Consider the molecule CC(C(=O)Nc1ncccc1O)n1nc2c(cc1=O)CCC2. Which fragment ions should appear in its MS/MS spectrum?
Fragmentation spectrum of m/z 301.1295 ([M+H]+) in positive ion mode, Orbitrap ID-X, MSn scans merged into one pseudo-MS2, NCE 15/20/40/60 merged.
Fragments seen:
m/z=65.0385 relInt=0.14; m/z=92.0494 relInt=0.13; m/z=94.0651 relInt=0.04; m/z=111.0552 relInt=0.13 annotation=C5H7N2O+; m/z=137.0709 relInt=0.26 annotation=C7H9N2O+; m/z=163.0865 relInt=1.00 annotation=C9H11N2O+; m/z=191.0814 relInt=0.69 annotation=C10H11N2O2+; m/z=301.1294 relInt=0.06 annotation=C15H17N4O3+
